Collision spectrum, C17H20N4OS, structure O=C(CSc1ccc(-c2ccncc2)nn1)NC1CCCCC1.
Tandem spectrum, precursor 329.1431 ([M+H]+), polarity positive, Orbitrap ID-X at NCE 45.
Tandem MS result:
329.143,8 <C17H21N4OS+>|230.039,60 <C11H8N3OS+>|204.059,36 <C10H10N3S+>|202.043,100 <C10H8N3S+>|171.079,12|144.081,23|143.073,8|104.049,3
